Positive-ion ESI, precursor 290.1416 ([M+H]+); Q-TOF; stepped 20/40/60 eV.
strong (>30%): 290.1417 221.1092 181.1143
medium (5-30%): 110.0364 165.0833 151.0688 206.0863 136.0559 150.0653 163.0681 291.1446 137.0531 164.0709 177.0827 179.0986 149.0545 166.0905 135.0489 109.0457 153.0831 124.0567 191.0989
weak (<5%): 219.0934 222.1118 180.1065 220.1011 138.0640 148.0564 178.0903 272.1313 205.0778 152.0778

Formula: C14H16FN5O
Precursor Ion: C14H17FN5O+
Smiles: c1cc2c(cc1F)N(C)CCCN2C(=O)Cn1cncn1
